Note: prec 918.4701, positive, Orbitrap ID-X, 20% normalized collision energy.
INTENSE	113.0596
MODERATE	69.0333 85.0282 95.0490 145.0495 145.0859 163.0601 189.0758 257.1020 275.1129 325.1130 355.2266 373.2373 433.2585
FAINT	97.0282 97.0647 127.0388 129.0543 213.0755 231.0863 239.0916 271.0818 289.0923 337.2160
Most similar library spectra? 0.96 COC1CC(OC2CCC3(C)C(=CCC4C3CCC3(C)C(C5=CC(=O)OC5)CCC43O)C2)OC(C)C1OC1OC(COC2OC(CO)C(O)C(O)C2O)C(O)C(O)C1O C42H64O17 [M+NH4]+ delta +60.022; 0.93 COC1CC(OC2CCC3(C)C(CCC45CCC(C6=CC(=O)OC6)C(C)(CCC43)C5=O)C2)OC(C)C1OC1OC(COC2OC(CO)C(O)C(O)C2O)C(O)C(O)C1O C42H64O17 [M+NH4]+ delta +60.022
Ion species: [M+NH4]+
Molecular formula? C44H68O19
Fragmentation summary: 373.2373 C23H33O4+, 325.1130 C12H21O10+, 145.0495 C6H9O4+
Identify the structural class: Steroids and steroid derivatives / Steroid lactones
Metabolite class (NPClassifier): Terpenoids > Steroids > Cardenolides
Annotation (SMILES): COC1CC(OC2CCC3(C)C(CCC4C3CCC3(C)C(C5=CC(=O)OC5)C(OC(C)=O)CC43O)C2)OC(C)C1OC1OC(COC2OC(CO)C(O)C(O)C2O)C(O)C(O)C1O
Compound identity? challenge-055
Source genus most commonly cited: Nerium
